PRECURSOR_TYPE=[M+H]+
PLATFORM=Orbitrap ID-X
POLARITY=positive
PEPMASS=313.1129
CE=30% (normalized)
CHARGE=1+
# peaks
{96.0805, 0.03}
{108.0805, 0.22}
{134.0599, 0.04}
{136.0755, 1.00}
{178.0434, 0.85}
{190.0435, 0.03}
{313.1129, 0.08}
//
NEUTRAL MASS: 312.1045
FORMULA: C16H16N4OS
GROUPS: amide; pyridine; thiazole
SMILES: Cc1ccc(C)n1CC(=O)Nc1nc(-c2ccccn2)cs1
